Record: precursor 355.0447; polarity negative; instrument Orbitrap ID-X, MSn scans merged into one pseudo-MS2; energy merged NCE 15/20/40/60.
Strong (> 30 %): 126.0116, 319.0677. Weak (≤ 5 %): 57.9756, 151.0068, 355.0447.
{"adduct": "[M+Cl]-", "candidate_formulas": "C11H20ClF2O4P (-0.9 ppm), C16H17ClN2OS (+0.9 ppm), C9H8F4N8O (-1.3 ppm), C14H13FN4O2S (+3.0 ppm); 39 CHNOPSFCl formulas within 5 ppm", "formula": "C16H17ClN2OS", "neutral_losses": "ClH (hydrogen chloride) to 319.0677", "smiles": "COc1ccc(CCNC(=S)Nc2cccc(Cl)c2)cc1", "name": "1-(3-chlorophenyl)-3-[2-(4-methoxyphenyl)ethyl]thiourea"}
